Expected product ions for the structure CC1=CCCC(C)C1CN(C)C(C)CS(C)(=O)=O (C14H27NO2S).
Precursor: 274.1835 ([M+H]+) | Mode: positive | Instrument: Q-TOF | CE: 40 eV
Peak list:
72.0817 (7), 77.0396 (5), 79.0550 (25), 81.0707 (100), 93.0708 (5), 95.0864 (18), 123.1175 (34), 180.1752 (32)
Ion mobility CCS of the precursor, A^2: 163.2
